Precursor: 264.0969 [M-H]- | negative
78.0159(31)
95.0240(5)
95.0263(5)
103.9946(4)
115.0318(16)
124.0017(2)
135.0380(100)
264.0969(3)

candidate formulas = C10H14F3N3O2 (+1.4 ppm), C13H16FN3S (-2.7 ppm), C15H17ClFN (+3.1 ppm); 16 CHNOPSFCl formulas within 10 ppm
formula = C10H14F3N3O2
fragments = 135.0380 C4H5F2N2O-, 115.0318 C4H4FN2O-, 103.9946 C3F2NO-, 78.0159 C2H2F2N-
smiles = Cc1noc(C)c1CN(C)C(=O)NCC(F)(F)F
instrument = Bruker timsTOF Pro 2
collision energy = 20/40/60 eV combined
ccs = 154.3
